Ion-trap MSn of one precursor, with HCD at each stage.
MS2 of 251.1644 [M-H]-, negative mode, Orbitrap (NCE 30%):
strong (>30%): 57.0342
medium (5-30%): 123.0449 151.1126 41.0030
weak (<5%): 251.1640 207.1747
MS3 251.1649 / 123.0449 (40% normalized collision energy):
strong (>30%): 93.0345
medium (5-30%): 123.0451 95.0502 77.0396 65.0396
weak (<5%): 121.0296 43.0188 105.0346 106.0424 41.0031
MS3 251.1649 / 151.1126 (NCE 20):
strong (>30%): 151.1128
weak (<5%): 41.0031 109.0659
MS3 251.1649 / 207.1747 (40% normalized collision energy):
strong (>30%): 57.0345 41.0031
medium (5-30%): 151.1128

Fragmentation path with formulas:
C15H23O3-, minus C5H8O2 gives C10H15O-
C15H23O3-, minus CO2 gives C14H23O-
What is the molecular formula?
C15H24O3
Candidate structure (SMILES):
C(=O)(O)CCC(C=CC(=C)CCC(C)=O)C(C)C
